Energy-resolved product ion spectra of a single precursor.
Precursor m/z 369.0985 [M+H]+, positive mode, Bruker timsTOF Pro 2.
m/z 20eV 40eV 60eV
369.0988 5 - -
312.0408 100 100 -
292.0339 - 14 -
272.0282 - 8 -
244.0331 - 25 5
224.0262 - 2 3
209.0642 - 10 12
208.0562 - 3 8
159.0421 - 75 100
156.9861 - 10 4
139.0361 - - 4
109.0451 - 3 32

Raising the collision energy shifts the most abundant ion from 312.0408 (C15H10ClF3NO+) to 159.0421 (C8H6F3+).
{"fragments": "312.0408 C15H10ClF3NO+, 292.0339 C15H9ClF2NO+, 159.0421 C8H6F3+, 109.0451 C7H6F+", "formula": "C18H16ClF3N2O", "name": "2-chloro-N-cyclopropyl-4-({[2-(trifluoromethyl)phenyl]methyl}amino)benzamide", "smiles": "O=C(NC1CC1)c1ccc(NCc2ccccc2C(F)(F)F)cc1Cl"}
